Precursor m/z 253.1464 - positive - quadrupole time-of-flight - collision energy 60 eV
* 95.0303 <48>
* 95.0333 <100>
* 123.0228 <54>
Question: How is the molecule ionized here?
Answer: [M+H]+
Question: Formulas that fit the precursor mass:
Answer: C14H21ClN2 (-0.8 ppm), C11H24O4S (-1.6 ppm), C12H17FN4O (+1.9 ppm), C15H16N4 (+6.5 ppm); 12 CHNOPSFCl formulas within 10 ppm
Question: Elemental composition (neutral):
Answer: C12H17FN4O
Question: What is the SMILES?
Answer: CCNC(N)=NCCNC(=O)c1ccc(F)cc1
Question: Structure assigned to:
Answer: N-(2-{[amino(ethylamino)methylidene]amino}ethyl)-4-fluorobenzamide
